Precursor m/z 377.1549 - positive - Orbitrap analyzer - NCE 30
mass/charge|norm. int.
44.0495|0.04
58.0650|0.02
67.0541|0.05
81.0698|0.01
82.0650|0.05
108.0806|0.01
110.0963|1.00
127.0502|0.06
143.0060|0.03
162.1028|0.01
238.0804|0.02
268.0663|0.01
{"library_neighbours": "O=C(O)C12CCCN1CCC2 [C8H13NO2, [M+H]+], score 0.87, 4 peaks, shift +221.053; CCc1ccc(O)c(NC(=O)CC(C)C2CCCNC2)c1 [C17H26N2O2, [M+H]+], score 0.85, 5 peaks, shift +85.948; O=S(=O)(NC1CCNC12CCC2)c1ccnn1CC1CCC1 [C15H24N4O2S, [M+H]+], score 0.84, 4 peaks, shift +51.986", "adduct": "[M+H]+", "formula": "C19H22ClFN4O", "fragments": "110.0963 C7H12N+; 82.0650 C5H8N+; 67.0541 C5H7+", "class": "Carboxylic acid derivatives", "smiles": "CN1CC2C(C1)C2CN(Cc1ccc(F)c(Cl)c1)C(=O)c1cn(C)cn1"}
